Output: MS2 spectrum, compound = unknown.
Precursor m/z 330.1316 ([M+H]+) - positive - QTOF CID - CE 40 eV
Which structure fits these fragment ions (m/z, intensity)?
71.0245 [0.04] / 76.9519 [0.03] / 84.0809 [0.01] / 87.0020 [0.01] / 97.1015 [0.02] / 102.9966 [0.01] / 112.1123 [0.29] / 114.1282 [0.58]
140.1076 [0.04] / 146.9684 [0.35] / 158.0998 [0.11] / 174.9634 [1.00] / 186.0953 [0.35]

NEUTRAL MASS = 329.1232
FRAGMENTS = 186.0953 C9H16NOS+; 174.9634 C4H3N2O2S2+; 158.0998 C8H16NS+; 146.9684 C3H3N2OS2+; 140.1076 C8H14NO+; 114.1282 C7H16N+; 112.1123 C7H14N+
FORMULA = C14H23N3O2S2
SMILES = CC(C)Oc1nnc(SCC(=O)N2CCCCCCC2)s1
